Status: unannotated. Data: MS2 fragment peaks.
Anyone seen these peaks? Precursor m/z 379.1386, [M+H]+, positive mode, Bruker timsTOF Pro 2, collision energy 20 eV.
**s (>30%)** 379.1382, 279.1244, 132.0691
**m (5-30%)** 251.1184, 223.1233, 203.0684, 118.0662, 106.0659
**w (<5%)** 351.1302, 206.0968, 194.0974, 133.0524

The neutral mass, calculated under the [M+H]+ assumption, is 379.1386 - 1.0073 = 378.1313 Da.
Of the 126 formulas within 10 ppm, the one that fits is C18H17F3N4O2 (+2.5 ppm, RDBE 11).
Main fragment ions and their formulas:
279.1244 C16H15N4O+, loss of C2H3F3O
203.0684 C10H10F3O+, loss of C8H8N4O
On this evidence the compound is 2-(1H-1,2,3-benzotriazol-1-yl)-N-({4-[(2,2,2-trifluoroethoxy)methyl]phenyl}methyl)acetamide (C18H17F3N4O2), SMILES O=C(Cn1nnc2ccccc21)NCc1ccc(COCC(F)(F)F)cc1.
